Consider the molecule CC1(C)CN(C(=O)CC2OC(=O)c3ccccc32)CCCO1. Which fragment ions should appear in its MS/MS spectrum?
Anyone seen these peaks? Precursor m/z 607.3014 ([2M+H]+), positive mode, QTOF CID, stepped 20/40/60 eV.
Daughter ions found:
Strong, 30-100%: 304.154
Medium, 5-30%: 130.124 [C7H16NO+] 286.144
Weak, 0-5%: 112.113 [C7H14N+] 133.030 [C8H5O2+] 232.099 [C13H14NO3+]
Ion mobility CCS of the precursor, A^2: 240.3
